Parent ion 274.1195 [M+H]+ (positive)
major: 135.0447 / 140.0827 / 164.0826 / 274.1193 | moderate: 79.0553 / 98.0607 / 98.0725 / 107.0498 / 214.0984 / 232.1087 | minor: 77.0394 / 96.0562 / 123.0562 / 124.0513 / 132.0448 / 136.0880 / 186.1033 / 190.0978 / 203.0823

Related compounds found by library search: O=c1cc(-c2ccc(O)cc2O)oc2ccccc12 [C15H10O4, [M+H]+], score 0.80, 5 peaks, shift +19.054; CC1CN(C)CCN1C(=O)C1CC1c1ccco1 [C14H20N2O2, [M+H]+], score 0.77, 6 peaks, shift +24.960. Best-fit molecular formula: C14H15N3O3. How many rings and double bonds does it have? 9. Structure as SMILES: CN1CC(c2noc(C3CC3c3ccco3)n2)CC1=O. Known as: 4-{5-[2-(furan-2-yl)cyclopropyl]-1,2,4-oxadiazol-3-yl}-1-methylpyrrolidin-2-one. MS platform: Bruker timsTOF Pro 2. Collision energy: 20 eV. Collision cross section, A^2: 171.6.
